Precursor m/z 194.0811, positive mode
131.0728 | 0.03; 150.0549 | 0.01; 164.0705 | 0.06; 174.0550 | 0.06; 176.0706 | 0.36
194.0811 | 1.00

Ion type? [M+H]+
State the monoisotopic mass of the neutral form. 193.0739
Formulas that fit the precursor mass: C10H11NO3 (-0.4 ppm), C8H13F2NS (+0.8 ppm), C5H12ClN5O (+4.1 ppm)
Top-ranked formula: C10H11NO3
Annotate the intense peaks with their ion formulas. 176.0706 C10H10NO2+; 164.0705 C9H10NO2+
What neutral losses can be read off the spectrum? H2O (water) to 176.0706, CH2O (formaldehyde) to 164.0705
Report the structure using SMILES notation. n1ccc(C(=O)O)cc1C1CCCO1
Identified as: 2-(Oxolan-2-yl)pyridine-4-carboxylic acid
Instrument: Orbitrap ID-X
Collision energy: 20% (normalized)
